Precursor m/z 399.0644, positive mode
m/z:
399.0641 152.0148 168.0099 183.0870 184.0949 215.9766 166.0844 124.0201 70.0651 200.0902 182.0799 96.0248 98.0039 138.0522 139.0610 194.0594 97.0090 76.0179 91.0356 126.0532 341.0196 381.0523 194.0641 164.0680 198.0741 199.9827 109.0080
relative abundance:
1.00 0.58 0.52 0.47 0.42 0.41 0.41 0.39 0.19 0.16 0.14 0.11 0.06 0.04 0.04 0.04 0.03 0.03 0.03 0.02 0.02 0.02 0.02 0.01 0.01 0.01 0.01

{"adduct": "[M+H]+", "neutral_mass": "398.0560", "candidate_formulas": "C19H14N2O6S (-0.3 ppm), C14H14F4N2O5S (+2.9 ppm), C16H21ClF2O3S2 (-4.4 ppm), C10H21F2N2O6PS2 (+6.2 ppm); 241 CHNOPSFCl formulas within 10 ppm", "formula": "C14H14F4N2O5S", "fragments": "215.9766 C7H3FNO4S+; 184.0949 C7H13F3NO+; 183.0870 C7H12F3NO+; 166.0844 C7H11F3N+; 70.0651 C4H8N+", "smiles": "CC1CN(S(=O)(=O)c2cc3oc(=O)[nH]c3cc2F)CC(CC(F)(F)F)O1", "name": "5-fluoro-6-{[2-methyl-6-(2,2,2-trifluoroethyl)morpholin-4-yl]sulfonyl}-2,3-dihydro-1,3-benzoxazol-2-one", "instrument": "Bruker timsTOF Pro 2", "collision_energy": "20/40/60 eV combined", "ccs": "180.8"}
